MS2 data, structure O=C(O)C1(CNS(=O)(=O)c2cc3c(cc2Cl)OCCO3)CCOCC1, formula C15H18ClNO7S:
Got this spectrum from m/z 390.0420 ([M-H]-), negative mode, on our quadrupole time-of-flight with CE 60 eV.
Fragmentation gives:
77.966 60, 92.014 7, 92.998 3, 120.009 15, 127.990 5, 136.004 10, 154.007 3, 155.986 100, 156.970 2, 181.992 3, 183.971 88, 247.980 59
Ion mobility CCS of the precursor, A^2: 183.8
